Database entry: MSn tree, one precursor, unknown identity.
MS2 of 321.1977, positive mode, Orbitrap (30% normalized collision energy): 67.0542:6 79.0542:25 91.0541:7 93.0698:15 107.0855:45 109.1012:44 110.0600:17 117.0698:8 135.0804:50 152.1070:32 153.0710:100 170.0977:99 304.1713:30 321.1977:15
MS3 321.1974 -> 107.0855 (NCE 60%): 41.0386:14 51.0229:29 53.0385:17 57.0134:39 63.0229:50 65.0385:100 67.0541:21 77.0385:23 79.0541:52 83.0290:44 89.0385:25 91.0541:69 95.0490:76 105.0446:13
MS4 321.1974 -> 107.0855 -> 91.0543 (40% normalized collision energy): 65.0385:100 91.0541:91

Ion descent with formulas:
C18H26FN2O2+ -(C10H15FN2O2)-> C8H11+ -(CH4)-> C7H7+
{"adduct": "[M+H]+", "formula": "C18H25FN2O2", "smiles": "C(=O)(NCCc1cc(F)ccc1OC)C1CC12CCC(N)CC2"}
